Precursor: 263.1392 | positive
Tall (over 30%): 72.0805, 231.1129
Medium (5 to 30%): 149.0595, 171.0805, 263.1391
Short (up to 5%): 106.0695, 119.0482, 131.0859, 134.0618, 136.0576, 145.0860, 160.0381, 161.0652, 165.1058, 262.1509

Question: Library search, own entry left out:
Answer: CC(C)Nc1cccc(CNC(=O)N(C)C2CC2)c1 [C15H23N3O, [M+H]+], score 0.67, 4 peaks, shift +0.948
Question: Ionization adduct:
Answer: [M+H]+
Question: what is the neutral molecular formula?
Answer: C14H18N2O3
Question: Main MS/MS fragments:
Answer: 231.1129 C13H15N2O2+; 149.0595 C9H9O2+; 72.0805 C4H10N+
Question: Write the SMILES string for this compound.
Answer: COC(=O)c1cccc(CNC(=O)NC2CC2C)c1
Question: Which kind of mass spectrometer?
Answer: Bruker timsTOF Pro 2
Question: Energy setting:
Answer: 20 eV
Question: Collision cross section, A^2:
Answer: 162.6
